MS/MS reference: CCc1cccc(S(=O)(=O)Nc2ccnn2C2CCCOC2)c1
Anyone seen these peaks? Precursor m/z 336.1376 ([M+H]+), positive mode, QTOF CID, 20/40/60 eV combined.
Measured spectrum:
67.054 | 10
79.055 | 4
82.040 | 2
83.048 | 29
85.065 | 44
96.056 | 4
103.054 | 2
105.070 | 8
144.069 | 2
159.092 | 7
167.106 | 7
186.103 | 19
234.070 | 4
252.081 | 62
254.078 | 5
336.138 | 100
Collision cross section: 177.6
